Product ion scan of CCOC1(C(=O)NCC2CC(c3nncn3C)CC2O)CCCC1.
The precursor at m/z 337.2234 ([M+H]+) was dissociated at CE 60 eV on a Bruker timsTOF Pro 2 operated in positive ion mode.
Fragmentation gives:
Product m/z abundance   ion
-----------------------------------
162.1035    1.00        C9H12N3+
147.0797    0.51
146.0722    0.34        C8H8N3+
95.0496     0.34        C6H7O+
84.0565     0.28        C3H6N3+
79.0550     0.26        C6H7+
77.0391     0.19        C6H5+
148.0875    0.18        C8H10N3+
85.0652     0.18        C5H9O+
134.0719    0.15        C7H8N3+
197.1406    0.13        C9H17N4O+
110.0720    0.12        C5H8N3+
149.0958    0.12
150.1033    0.11        C8H12N3+
97.0647     0.09        C6H9O+
94.0652     0.08        C6H8N+
Ion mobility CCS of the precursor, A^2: 183.3
